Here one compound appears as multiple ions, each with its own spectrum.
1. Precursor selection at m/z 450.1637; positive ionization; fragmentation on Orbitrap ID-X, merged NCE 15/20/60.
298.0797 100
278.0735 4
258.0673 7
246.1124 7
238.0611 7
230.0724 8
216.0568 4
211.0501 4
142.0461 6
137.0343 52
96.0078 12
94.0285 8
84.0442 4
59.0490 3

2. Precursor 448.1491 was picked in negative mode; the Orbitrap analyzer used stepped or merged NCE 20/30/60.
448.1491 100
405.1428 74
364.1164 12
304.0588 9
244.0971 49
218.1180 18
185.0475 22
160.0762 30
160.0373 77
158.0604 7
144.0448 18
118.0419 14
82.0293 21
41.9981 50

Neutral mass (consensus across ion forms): 449.1564 from 450.1637 as [M+H]+; 449.1564 from 448.1491 as [M-H]-
Formula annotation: C22H22F3N3O4. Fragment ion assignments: from the [M+H]+ precursor, 298.0797 C13H11F3N3O2+; 258.0673 C13H9FN3O2+; 238.0611 C13H8N3O2+; 137.0343 C6H5N2O2+; 94.0285 C5H4NO+. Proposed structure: COCCOc1ccc(C2NC(=O)NC(C)=C2C(=O)Nc2ccccc2C(F)(F)F)cc1.
